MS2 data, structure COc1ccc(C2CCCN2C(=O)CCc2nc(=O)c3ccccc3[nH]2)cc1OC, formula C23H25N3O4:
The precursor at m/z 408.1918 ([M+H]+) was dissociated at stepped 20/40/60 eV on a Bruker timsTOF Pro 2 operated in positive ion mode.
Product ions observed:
|m/z|intensità|
|---:|---:|
|130.066|0.03|
|132.046|0.03|
|155.061|0.03|
|160.089|0.06|
|173.072|0.62|
|191.108|0.22|
|201.067|1.00|
|208.134|0.39|
|408.193|0.32|
Collision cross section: 201.9
